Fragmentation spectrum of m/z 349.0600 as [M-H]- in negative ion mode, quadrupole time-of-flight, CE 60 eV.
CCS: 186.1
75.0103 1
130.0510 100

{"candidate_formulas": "C16H15ClN2O5 (+0.9 ppm), C10H19FO10S (-2.9 ppm), C16H15ClF4O2 (-6.8 ppm); 128 CHNOPSFCl formulas within 10 ppm", "formula": "C16H15ClN2O5", "fragments": "130.0510 C5H8NO3-", "smiles": "O=C(O)C1CN(C(=O)Cc2coc(-c3ccc(Cl)cc3)n2)CCO1"}
